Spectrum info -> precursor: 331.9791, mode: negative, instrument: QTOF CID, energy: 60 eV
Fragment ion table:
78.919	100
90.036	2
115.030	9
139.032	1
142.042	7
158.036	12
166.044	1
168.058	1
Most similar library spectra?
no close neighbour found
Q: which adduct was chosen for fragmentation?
[M-H]-
Suggest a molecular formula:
C12H8BrN5O2
2D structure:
O=C(Nc1cccc(-n2cnnn2)c1)c1ccc(Br)o1
